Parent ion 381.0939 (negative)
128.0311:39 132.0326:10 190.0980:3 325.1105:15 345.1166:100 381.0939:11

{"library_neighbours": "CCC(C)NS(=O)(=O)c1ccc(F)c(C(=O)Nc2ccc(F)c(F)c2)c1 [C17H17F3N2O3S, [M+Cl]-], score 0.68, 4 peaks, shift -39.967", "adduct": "[M+Cl]-", "neutral_mass": "346.1241", "formula": "C17H16F2N4O2", "fragments": "345.1166 C17H15F2N4O2-, 325.1105 C17H14FN4O2-, 190.0980 C10H12N3O-, 128.0311 C6H4F2N-", "smiles": "CN(C)Cc1noc2ccc(NC(=O)Nc3c(F)cccc3F)cc12", "instrument": "Orbitrap ID-X", "collision_energy": "NCE 15"}
